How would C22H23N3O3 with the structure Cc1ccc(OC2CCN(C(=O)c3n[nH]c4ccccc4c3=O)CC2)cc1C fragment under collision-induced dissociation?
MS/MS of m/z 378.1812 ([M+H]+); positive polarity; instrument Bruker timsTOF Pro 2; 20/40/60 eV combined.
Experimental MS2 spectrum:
> 30 %: m/z 378.182, 256.109, 173.036, 145.041
5–30 %: m/z 202.062, 117.046, 90.035, 84.082
≤ 5 %: m/z 206.155, 191.046, 89.039
